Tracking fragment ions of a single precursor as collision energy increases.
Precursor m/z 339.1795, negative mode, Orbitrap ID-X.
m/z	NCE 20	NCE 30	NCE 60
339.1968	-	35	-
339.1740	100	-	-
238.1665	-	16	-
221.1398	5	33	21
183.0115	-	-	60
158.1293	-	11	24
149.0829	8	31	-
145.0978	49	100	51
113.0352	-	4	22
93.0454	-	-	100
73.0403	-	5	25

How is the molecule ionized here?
[M-H]-
Which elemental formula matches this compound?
C14H24N6O4
Superclass/class:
Carboxylic acids and derivatives / Amino acids, peptides, and analogues
SMILES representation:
NCCCCC(NC(=O)C(Cc1cnc[nH]1)NC(=O)CN)C(=O)O
Best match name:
Glycylhistidyllysine
